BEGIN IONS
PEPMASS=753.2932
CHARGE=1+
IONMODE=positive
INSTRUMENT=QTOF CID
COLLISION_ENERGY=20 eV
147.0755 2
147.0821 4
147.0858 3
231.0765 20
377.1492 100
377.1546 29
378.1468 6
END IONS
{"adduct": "[2M+H]+", "neutral_mass": "376.1423", "formula": "C22H20N2O4", "fragments": "377.1492 C22H21N2O4+, 231.0765 C12H11N2O3+, 147.0821 C10H11O+", "smiles": "c1ccoc1C(=O)Nc1ccc(C(=O)NC2CCOc3c(C)cccc32)cc1"}
